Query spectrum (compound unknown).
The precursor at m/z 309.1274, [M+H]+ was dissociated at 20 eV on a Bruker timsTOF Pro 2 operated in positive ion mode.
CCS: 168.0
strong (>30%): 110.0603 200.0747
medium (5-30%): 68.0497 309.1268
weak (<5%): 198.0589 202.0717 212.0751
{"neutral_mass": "308.1195", "fragments": "200.0747 C9H14NO2S+; 198.0589 C9H12NO2S+; 110.0603 C6H8NO+; 68.0497 C4H6N+", "formula": "C15H20N2O3S", "groups": "tertiary amine; benzene ring", "smiles": "Cc1noc(C)c1CN(C)CCS(=O)(=O)c1ccccc1"}
